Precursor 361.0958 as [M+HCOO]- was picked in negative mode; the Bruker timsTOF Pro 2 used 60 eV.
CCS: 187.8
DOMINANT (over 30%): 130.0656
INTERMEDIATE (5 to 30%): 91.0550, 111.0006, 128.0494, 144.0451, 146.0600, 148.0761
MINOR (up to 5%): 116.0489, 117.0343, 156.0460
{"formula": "C17H17ClN2O2", "smiles": "O=C(NCc1cccc(Cl)c1)NC1c2ccccc2CC1O"}
